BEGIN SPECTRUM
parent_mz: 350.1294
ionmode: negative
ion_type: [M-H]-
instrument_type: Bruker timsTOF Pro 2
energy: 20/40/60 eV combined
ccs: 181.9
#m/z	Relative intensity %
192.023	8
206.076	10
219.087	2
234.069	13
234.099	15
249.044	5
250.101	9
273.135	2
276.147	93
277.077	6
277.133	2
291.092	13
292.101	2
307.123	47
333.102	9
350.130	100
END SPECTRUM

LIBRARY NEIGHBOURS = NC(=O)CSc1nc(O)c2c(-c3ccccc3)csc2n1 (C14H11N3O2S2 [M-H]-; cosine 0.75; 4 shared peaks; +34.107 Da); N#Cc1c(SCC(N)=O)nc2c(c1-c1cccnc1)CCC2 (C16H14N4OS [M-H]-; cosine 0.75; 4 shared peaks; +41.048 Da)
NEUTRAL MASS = 351.1365
FORMULA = C15H21N5O3S
GROUPS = amide, thioether, pyrimidine
SMILES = Cn1c(=O)c2c(SCC(N)=O)nc(C(C)C)nc2n(CCC)c1=O
